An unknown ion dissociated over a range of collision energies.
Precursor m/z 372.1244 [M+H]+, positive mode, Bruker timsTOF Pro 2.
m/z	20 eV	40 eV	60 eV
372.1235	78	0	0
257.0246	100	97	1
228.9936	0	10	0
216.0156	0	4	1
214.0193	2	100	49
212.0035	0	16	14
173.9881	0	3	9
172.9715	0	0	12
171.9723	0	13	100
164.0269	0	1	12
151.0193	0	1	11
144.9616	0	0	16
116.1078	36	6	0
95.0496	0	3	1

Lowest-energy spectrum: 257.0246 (C11H11Cl2N2O+) on top. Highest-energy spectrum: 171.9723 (C7H4Cl2N+) on top.
Question: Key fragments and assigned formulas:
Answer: 257.0246 C11H11Cl2N2O+; 228.9936 C9H7Cl2N2O+; 214.0193 C10H10Cl2N+; 212.0035 C10H8Cl2N+; 171.9723 C7H4Cl2N+; 164.0269 C9H7ClN+; 144.9616 C6H3Cl2+; 116.1078 C6H14NO+
Question: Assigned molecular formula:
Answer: C17H23Cl2N3O2
Question: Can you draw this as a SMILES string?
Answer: CC(C)(O)C1CN(C(=O)NC2CCN(c3ccc(Cl)cc3Cl)C2)C1
Question: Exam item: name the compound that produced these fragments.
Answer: N-[1-(2,4-dichlorophenyl)pyrrolidin-3-yl]-3-(2-hydroxypropan-2-yl)azetidine-1-carboxamide
